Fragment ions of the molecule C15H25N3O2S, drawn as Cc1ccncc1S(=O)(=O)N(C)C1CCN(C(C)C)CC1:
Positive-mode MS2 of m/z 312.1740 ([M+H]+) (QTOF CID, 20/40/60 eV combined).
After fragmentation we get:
- short, ≤ 5 %: 82.0654, 124.1122
- medium, 5–30 %: 84.0812, 110.0969
- tall, > 30 %: 126.1281, 312.1746
Collision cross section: 169.2
